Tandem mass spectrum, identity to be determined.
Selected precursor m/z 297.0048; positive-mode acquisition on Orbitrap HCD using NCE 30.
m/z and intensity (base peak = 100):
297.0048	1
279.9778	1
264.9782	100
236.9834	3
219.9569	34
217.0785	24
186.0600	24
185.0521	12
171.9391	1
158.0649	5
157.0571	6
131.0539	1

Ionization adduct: [M+H]+. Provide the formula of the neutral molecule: C9H11BrF2N2O2. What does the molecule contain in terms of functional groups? ester, methoxy, primary amine, aryl bromide. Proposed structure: NCC(F)(F)Cn1cc(Br)cc1C(=O)OC.
